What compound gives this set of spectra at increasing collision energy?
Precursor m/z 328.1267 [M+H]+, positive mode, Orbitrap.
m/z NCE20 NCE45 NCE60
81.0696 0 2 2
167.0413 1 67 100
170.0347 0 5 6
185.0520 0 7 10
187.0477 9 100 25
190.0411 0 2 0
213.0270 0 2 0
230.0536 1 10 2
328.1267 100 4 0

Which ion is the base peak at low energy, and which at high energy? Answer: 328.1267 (C15H17F3N3O2+) and 167.0413 (C8H5F2N2+), respectively.
Fragments	187.0477 C8H6F3N2+, 167.0413 C8H5F2N2+
Formula	C15H16F3N3O2
Smiles	FC(F)(F)c1nc2ccccn2c1C(=O)NC1CCC(O)CC1
